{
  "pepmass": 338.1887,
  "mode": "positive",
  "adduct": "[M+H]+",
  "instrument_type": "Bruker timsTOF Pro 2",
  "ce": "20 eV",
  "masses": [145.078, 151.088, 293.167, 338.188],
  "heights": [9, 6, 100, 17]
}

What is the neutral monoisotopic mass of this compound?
337.1802
Best-matching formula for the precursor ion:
C17H25FN3O3+
Top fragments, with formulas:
293.167 C16H22FN2O2+; 145.078 C6H10FN2O+
m/z 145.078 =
C6H10FN2O+
Neutral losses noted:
CH3NO (formamide (or NH3 + CO)) to 293.167
Write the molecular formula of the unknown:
C17H24FN3O3
Double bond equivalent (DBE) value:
7
List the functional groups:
amide; tertiary amine; benzene ring; pyrrolidine
Annotated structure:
Cc1cccc(C)c1OCCNC(=O)CN1CC(F)CC1C(N)=O
Any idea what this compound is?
(2S,4R)-1-({[2-(2,6-dimethylphenoxy)ethyl]carbamoyl}methyl)-4-fluoropyrrolidine-2-carboxamide
